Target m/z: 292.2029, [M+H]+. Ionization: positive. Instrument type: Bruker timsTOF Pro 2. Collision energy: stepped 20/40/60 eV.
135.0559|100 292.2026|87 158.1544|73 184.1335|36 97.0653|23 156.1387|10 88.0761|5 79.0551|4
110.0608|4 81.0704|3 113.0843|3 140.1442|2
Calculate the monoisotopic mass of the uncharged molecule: 291.1947. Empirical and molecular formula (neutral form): C16H25N3O2. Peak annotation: 184.1335 C10H18NO2+, 158.1544 C9H20NO+, 156.1387 C9H18NO+, 135.0559 C7H7N2O+, 110.0608 C6H8NO+, 97.0653 C6H9O+, 88.0761 C4H10NO+, 79.0551 C6H7+. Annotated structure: CCCN(CC1CCCCO1)C(=O)Nc1ccncc1C.
